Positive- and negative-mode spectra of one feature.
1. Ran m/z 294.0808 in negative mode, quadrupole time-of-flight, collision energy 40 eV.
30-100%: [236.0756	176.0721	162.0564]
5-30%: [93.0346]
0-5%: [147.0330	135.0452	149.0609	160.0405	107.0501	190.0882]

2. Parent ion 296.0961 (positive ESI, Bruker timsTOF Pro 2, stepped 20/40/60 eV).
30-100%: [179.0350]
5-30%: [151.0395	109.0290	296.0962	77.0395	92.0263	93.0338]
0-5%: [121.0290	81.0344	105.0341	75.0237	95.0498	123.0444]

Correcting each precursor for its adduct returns 295.0881 from 294.0808 as [M-H]-; 295.0888 from 296.0961 as [M+H]+.
Formula: C14H17NO4S
Fragments: from the [M-H]- precursor, 236.0756 C12H14NO2S-, 176.0721 C10H10NO2-, 162.0564 C9H8NO2-, 93.0346 C6H5O-
Smiles: C(Oc1cccc(C(=O)N2CCSC(C)C2)c1)C(=O)O
